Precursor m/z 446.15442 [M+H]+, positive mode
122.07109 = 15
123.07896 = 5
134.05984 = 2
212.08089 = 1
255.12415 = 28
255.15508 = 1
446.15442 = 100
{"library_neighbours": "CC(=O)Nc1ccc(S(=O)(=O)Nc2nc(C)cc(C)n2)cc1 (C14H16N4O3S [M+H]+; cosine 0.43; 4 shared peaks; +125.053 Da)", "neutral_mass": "445.1474", "formula": "C20H18F3N7O2", "smiles": "CNCc1cc(Oc2ccc3c(ccn3C(=O)Nc3cc(C(F)(F)F)n(C)n3)c2)ncn1", "name": "Acrizanib", "instrument": "Orbitrap ID-X", "collision_energy": "20% (normalized)"}
